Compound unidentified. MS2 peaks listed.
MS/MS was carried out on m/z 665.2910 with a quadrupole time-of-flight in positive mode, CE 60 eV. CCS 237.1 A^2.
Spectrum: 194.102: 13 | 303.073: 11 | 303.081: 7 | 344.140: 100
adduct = [2M+Na]+
formula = C16H23N3O2S
groups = amide; lactam; thiazole
smiles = O=C1CCC(C(=O)NCCc2nc(C3CCCCC3)cs2)N1
